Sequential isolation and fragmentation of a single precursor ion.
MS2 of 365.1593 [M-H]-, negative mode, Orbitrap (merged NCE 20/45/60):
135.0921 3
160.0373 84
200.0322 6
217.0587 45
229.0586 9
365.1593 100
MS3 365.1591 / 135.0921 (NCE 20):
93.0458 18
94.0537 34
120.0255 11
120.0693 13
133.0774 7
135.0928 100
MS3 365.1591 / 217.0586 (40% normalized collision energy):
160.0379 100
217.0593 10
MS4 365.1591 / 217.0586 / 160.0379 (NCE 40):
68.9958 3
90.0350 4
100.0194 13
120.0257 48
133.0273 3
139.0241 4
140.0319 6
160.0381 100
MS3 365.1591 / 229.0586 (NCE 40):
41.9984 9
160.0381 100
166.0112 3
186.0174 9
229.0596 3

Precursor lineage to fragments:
C18H20F3N4O-, minus C10H9F3N2O gives C8H11N2-
formula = C18H21F3N4O
smiles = FC(F)(F)c1cccc(NC(=O)CN2CCCC(c3ccnn3C)C2)c1
